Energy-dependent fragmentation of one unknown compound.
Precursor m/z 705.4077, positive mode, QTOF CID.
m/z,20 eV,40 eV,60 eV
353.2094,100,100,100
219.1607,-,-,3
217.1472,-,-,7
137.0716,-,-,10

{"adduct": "[2M+H]+", "formula": "C19H24N6O", "smiles": "Cc1cc(C(=O)N2CC(c3nc(C4CC4)n[nH]3)C(C3CC3)C2)c(C)nn1"}
